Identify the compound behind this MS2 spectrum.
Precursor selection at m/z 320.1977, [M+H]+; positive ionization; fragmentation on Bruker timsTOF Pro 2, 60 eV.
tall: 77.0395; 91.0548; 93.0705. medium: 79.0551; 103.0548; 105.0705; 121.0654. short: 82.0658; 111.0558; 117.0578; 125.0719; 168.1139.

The [M+H]+ assignment implies a neutral mass of 320.1977 - 1.0073 = 319.1904 Da.
Tolerance 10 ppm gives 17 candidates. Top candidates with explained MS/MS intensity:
C17H25N3O3 +2.6 ppm, 100%
C11H26N7O2P +5.8 ppm, 98%
C10H22FN9O2 +7.4 ppm, 98%
C12H23F2N7O -8.7 ppm, 98%
C22H25NO -10.0 ppm, 98%
Peak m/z 111.0558 is consistent with C5H7N2O+, a subformula of C17H25N3O3 but not of C22H25NO.
Formula C17H25N3O3 matches the most product ion signal (+2.6 ppm, 7 rings plus double bonds).
Product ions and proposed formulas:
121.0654 C8H9O+, loss of C9H17N3O2
105.0705 C8H9+, loss of C9H17N3O3
93.0705 C7H9+, loss of C10H17N3O3
91.0548 C7H7+, loss of C10H19N3O3; benzyl/tropylium
77.0395 C6H5+, loss of C11H21N3O3; phenyl
Cleaved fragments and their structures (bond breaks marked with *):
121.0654 *Cc1ccc(CO)cc1
105.0705 *Cc1ccc(C*)cc1
77.0395 *c1ccc(*)cc1
Final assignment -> (3aR,7aS)-5-{[4-(hydroxymethyl)phenyl]methyl}-1-(2-methoxyethyl)-octahydro-1H-imidazo[4,5-c]pyridin-2-one, C17H25N3O3, O(C)CCN1C(=O)NC2CN(Cc3ccc(CO)cc3)CCC21
